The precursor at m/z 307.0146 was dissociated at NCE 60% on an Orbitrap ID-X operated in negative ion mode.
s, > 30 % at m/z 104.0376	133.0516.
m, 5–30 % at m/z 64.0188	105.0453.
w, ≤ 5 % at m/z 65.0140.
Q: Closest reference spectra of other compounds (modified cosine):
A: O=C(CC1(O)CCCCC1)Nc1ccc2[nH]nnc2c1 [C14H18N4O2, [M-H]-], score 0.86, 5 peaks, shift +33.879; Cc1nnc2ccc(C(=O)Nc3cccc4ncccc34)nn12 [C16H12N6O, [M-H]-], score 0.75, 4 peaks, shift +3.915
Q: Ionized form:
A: [M-H]-
Q: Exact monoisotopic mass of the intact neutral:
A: 308.0232
Q: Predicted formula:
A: C13H10Cl2N4O
Q: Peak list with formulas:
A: 133.0516 C6H5N4-
Q: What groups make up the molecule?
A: phenol; aniline nitrogen; benzene ring; aryl chloride
Q: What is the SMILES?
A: Oc1c(Cl)cc(Cl)cc1CNc1ccc2n[nH]nc2c1
